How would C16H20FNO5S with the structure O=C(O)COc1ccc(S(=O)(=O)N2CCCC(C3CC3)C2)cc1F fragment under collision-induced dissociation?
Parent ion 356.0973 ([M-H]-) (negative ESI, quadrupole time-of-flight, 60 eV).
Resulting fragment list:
MAJOR [over 30%]: 110.0173 126.0121. MODERATE [5 to 30%]: 173.9783. MINOR [up to 5%]: 90.0119 120.0205.
